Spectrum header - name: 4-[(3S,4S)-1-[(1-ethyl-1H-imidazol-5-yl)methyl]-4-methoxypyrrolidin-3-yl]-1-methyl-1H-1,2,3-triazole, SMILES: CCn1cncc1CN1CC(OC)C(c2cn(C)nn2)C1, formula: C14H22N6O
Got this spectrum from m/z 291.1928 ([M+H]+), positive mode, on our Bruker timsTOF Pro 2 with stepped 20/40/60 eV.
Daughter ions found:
+++ (>30%)	109.077 [C6H9N2+]
++ (5-30%)	81.046 [C4H5N2+] 135.093 [C8H11N2+] 291.193 [C14H23N6O+]
+ (<5%)	111.092 [C6H11N2+] 195.125 [C9H15N4O+]
